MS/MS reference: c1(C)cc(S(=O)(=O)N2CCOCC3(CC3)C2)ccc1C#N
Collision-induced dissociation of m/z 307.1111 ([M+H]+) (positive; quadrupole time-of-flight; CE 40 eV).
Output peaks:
180.012 | 55 = C8H6NO2S+
144.056 | 200
134.061 | 23
127.100 | 35 = C7H13NO+
126.092 | 34 = C7H12NO+
116.050 | 999 = C8H6N+
98.095 | 22 = C6H12N+
98.061 | 235 = C5H8NO+
96.081 | 596 = C6H10N+
94.066 | 34 = C6H8N+
89.039 | 155 = C7H5+
84.081 | 65 = C5H10N+
83.074 | 30 = C5H9N+
82.066 | 149 = C5H8N+
80.051 | 23 = C5H6N+
79.055 | 46 = C6H7+
69.071 | 75 = C5H9+
68.051 | 51 = C4H6N+
67.056 | 26 = C5H7+
67.041 | 21 = C4H5N+
Ion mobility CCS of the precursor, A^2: 170.7
